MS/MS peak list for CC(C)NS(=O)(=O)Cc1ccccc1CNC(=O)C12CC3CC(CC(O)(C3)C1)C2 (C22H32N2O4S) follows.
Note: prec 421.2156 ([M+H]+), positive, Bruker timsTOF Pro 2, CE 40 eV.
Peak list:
m/z: 93.071 95.050 107.086 118.066 120.081 133.102 151.112 184.043 298.181 403.206
Relative intensity: 12 5 7 5 10 7 100 2 17 2
